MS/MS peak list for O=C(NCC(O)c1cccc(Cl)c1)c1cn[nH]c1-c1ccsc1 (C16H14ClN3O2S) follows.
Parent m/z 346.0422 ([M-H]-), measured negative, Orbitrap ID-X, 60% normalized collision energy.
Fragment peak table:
149.0172; 100 C7H5N2S-
41.9981; 9 CNO-
121.0112; 7
174.0125; 6 C8H4N3S-
191.0151; 5
216.0230; 4 C10H6N3OS-
107.9908; 4
148.0095; 3 C7H4N2S-
120.0034; 3
155.0483; 3
172.0511; 2
84.0086; 2 C3H2NO2-
65.0140; 2 C3HN2-
204.0231; 2 C9H6N3OS-
